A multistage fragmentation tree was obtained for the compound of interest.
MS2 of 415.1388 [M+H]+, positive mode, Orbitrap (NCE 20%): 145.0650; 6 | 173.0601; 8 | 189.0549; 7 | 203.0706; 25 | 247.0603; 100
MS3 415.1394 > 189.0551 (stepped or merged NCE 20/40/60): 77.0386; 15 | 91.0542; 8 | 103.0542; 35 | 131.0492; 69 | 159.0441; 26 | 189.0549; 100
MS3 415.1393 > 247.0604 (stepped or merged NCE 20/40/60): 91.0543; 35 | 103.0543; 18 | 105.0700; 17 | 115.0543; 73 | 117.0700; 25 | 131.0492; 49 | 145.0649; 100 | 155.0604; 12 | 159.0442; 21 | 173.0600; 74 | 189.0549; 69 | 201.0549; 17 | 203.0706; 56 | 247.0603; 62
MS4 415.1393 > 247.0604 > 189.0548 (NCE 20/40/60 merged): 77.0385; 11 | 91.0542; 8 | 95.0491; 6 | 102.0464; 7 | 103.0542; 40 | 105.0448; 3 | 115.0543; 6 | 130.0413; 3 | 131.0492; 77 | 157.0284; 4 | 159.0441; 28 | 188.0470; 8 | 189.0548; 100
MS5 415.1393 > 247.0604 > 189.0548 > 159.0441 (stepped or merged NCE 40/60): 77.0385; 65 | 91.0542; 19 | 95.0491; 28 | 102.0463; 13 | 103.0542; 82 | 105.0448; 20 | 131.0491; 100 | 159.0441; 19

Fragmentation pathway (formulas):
C22H23O8+ -(C11H14O5)-> C11H9O3+
C22H23O8+ -(C9H12O3)-> C13H11O5+ -(C2H2O2)-> C11H9O3+ -(CH2O)-> C10H7O2+
Provide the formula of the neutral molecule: C22H22O8
What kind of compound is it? Lignans, neolignans and related compounds > Lignan lactones
Biosynthesis-based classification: Shikimates and Phenylpropanoids; Lignans; Arylnaphthalene and aryltetralin lignans
Enter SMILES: COc1cc(C2c3cc4c(c(O)c3CC3COC(=O)C32)OCO4)cc(OC)c1OC
Which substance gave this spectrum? beta-Peltatin
